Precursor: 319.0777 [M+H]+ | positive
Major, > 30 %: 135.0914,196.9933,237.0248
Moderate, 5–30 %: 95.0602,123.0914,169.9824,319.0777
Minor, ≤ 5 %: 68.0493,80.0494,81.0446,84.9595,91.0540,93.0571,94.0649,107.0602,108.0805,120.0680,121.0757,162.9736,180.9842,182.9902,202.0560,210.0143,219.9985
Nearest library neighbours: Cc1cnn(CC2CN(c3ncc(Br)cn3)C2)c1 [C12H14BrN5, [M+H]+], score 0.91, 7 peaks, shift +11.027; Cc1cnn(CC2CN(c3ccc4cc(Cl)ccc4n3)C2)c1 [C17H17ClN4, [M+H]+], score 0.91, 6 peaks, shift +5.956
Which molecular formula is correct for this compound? C15H15ClN4S
Which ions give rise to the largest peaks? 237.0248 C11H10ClN2S+; 196.9933 C8H6ClN2S+; 169.9824 C7H5ClNS+; 135.0914 C8H11N2+; 123.0914 C7H11N2+; 95.0602 C5H7N2+
rdbe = 10
Structure, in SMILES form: Cc1cnn(CC2CN(c3nc4c(Cl)cccc4s3)C2)c1
Proposed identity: 4-chloro-2-{3-[(4-methyl-1H-pyrazol-1-yl)methyl]azetidin-1-yl}-1,3-benzothiazole
Instrument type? Orbitrap ID-X
CE: NCE 45%
